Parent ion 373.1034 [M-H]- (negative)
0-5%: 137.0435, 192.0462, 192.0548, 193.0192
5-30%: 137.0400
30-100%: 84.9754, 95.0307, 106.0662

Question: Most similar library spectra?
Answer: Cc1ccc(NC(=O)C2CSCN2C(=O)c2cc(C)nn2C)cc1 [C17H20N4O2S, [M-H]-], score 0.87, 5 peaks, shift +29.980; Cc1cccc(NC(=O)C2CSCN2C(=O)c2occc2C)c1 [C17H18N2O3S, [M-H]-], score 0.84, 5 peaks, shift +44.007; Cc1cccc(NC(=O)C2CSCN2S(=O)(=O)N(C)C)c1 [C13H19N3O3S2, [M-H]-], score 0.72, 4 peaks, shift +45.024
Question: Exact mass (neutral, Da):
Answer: 374.1100
Question: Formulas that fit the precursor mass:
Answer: C19H19FN2O3S (+1.7 ppm), C11H16ClFN10O2 (-6.3 ppm), C11H20F2N4O6S (+9.4 ppm); 139 CHNOPSFCl formulas within 10 ppm
Question: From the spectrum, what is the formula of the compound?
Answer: C19H19FN2O3S
Question: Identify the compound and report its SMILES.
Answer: COc1ccc(F)cc1C(=O)N1CSCC1C(=O)Nc1cccc(C)c1
Question: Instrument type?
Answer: Bruker timsTOF Pro 2
Question: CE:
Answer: 60 eV
Question: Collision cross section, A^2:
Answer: 186.5
